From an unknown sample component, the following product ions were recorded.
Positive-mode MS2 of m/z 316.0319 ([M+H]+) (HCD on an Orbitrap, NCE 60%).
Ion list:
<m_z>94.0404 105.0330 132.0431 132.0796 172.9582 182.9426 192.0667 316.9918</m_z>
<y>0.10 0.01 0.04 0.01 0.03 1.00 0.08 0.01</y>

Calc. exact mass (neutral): 315.0259. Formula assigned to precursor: C16H15BrNO+. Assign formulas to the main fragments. 182.9426 C7H4BrO+, 132.0431 C8H6NO+. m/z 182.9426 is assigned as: C7H4BrO+. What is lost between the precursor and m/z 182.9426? C9H11N. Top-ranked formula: C16H14BrNO. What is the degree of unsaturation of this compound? 10. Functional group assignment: amide, benzene ring, aryl bromide. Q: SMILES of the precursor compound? O=C(c1ccccc1Br)N1CCCc2ccccc21.
